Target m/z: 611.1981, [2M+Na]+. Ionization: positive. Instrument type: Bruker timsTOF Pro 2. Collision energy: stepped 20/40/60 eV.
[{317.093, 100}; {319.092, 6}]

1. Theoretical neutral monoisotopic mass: 294.1038
2. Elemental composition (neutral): C14H18N2O3S
3. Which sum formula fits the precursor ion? C28H36N4NaO6S2+
4. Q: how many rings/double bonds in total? 7
